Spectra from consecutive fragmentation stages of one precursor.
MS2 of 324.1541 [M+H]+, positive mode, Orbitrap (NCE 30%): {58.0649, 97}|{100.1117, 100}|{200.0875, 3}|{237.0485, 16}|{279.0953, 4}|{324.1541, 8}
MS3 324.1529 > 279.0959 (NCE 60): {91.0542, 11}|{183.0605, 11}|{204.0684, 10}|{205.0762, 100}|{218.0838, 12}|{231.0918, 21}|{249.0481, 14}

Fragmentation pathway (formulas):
C19H22N3S+ -(C2H7N)-> C17H15N2S+
formula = C19H21N3S
class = Organoheterocyclic compounds > Benzothiazines > Phenothiazines
smiles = c1cccc2c1N(CC(C)CN(C)C)c1cc(C#N)ccc1S2
name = Cyamemazine
